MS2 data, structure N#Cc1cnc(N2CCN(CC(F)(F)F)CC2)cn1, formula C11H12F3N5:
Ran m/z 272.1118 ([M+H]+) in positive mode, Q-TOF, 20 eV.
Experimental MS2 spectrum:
m/z	Relative intensity
106.047	4
126.054	33
147.068	78
173.084	12
272.112	100
